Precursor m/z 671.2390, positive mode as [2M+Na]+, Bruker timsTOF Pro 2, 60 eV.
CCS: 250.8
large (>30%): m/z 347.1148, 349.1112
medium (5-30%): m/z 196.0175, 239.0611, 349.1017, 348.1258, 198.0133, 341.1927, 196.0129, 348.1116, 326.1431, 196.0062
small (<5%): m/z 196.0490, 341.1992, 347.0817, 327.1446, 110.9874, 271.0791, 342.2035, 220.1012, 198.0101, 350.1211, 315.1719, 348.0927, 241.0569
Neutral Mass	324.1241
Precursor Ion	C32H42Cl2N4NaO6+
Formula	C16H21ClN2O3
Rdbe	7
Groups	amide; methoxy; benzene ring; aryl chloride
Name	2-chloro-N-(cyclopropylmethyl)-5-acetamido-N-(2-methoxyethyl)benzamide
Smiles	COCCN(CC1CC1)C(=O)c1cc(NC(C)=O)ccc1Cl
